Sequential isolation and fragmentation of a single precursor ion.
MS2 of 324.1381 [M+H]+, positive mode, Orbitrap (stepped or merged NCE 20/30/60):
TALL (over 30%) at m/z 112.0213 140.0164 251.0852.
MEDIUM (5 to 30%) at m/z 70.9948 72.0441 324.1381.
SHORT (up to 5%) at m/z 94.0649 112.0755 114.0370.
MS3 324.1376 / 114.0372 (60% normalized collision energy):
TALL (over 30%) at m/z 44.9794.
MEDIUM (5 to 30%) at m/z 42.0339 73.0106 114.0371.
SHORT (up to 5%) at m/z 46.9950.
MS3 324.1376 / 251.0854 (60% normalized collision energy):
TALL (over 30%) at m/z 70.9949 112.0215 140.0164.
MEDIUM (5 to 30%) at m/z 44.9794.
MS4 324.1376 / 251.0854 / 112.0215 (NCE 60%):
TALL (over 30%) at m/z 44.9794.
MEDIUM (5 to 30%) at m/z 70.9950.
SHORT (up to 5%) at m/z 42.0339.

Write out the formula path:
C15H22N3O3S+, minus C10H14N2O3 gives C5H8NS+
C15H22N3O3S+, minus C3H7NO gives C12H15N2O2S+, minus C7H9NO2 gives C5H6NS+
Formula: C15H21N3O3S
Smiles: C12CCOC1CC(C(=O)N(C)C)N2C(=O)c1sc(C)nc1C
